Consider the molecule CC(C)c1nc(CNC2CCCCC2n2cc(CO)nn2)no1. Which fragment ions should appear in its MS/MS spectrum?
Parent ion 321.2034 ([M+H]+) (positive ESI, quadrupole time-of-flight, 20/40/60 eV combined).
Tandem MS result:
# > 30 %
110.0972 [C7H12N+] / 222.1609 [C12H20N3O+]
# 5–30 %
79.0546 [C6H7+] / 81.0704 [C6H9+] / 96.0813 [C6H10N+] / 135.0926 [C8H11N2+] / 142.0980 [C6H12N3O+] / 152.1181 [C8H14N3+] / 275.1874
# ≤ 5 %
77.0389 [C6H5+] / 98.0969 [C6H12N+] / 108.0812 [C7H10N+] / 127.0874 [C6H11N2O+] / 180.1140 [C9H14N3O+] / 293.1979 / 321.2039 [C15H25N6O2+]
